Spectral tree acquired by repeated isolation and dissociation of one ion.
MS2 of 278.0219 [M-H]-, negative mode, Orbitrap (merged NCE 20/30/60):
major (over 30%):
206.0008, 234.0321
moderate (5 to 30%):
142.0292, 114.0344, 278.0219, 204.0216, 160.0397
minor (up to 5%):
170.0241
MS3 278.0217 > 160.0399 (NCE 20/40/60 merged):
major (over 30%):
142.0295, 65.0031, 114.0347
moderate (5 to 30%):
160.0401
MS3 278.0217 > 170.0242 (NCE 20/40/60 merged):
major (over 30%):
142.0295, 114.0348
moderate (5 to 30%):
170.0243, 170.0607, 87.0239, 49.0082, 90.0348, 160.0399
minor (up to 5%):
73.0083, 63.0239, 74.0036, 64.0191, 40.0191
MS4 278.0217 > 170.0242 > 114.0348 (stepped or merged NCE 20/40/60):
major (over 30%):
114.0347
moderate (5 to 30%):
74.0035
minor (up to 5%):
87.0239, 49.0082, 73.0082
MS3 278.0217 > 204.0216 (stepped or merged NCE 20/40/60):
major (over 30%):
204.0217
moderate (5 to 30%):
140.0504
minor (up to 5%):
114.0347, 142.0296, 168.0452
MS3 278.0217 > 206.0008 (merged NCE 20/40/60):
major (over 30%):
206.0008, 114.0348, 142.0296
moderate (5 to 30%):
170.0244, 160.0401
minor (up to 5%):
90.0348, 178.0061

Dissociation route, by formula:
C13H9ClNO4- -(C3H5ClO2)-> C10H4NO2- -(C2O2)-> C8H4N-
C13H9ClNO4- -(C2H2O3)-> C11H7ClNO-
C13H9ClNO4- -(C3H4O2)-> C10H5ClNO2-
Question: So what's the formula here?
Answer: C13H10ClNO4
Question: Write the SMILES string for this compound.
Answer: O=C(O)c1c[nH]cc1-c1cc(Cl)c2c(c1)OCCO2
Question: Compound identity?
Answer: 4-(8-chloro-2,3-dihydro-1,4-benzodioxin-6-yl)-1H-pyrrole-3-carboxylic acid
